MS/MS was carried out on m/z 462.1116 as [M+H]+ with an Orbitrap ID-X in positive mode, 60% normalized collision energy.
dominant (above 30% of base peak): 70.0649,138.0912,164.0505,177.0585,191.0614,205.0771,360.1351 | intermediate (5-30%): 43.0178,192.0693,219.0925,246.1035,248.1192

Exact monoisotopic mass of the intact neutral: 461.1057
Any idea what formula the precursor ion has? C21H21FN3O6S+
MS2 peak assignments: 205.0771 C11H10FN2O+, 191.0614 C10H8FN2O+, 138.0912 C8H12NO+
Formula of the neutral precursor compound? C21H20FN3O6S
What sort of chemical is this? Quinoline carboxylic acids
Substructure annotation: carboxylic acid; tertiary amine; aniline nitrogen; thioether; benzene ring; pyridine; piperazine
Structure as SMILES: Cc1oc(=O)oc1CN1CCN(c2cc3c(cc2F)c(=O)c(C(=O)O)c2n3C(C)S2)CC1
State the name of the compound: Prulifloxacin
